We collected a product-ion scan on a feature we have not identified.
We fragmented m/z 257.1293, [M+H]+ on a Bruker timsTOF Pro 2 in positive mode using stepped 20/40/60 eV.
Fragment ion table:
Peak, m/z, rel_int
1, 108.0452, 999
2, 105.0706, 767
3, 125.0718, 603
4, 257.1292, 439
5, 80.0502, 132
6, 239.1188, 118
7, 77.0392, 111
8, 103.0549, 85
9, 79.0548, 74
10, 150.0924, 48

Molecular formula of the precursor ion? C15H17N2O2+
Assign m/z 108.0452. C6H6NO+
Deduce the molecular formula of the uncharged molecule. C15H16N2O2
Structural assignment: Cc1cccc(CC(=O)NCc2ncccc2O)c1
